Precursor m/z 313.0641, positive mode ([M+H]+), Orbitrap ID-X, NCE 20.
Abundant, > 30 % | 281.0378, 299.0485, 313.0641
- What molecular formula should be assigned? C16H12N2O3S
- Fragment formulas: 299.0485 C15H11N2O3S+, 281.0378 C15H9N2O2S+
- Output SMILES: n1csc2ccc(NC(=O)c3ccc(C(=O)OC)cc3)cc12
